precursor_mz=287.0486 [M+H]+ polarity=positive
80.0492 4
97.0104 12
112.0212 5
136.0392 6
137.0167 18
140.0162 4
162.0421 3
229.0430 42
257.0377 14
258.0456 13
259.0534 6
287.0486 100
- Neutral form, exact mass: 286.0412
- Which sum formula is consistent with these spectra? C14H10N2O3S
- Formula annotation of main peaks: 259.0534 C13H11N2O2S+, 258.0456 C13H10N2O2S+, 257.0377 C13H9N2O2S+, 229.0430 C12H9N2OS+, 137.0167 C6H5N2S+
- Detected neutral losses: CO (carbon monoxide) to 259.0534, CH2O (formaldehyde) to 257.0377
- What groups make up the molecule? aniline nitrogen; benzene ring; furan; thiazole
- Structure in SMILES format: c1cc(-c2csc(Nc3ccc4c(c3)OCO4)n2)co1
- Instrument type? Orbitrap ID-X, MSn scans merged into one pseudo-MS2
- CE: stepped or merged NCE 20/40/45/60
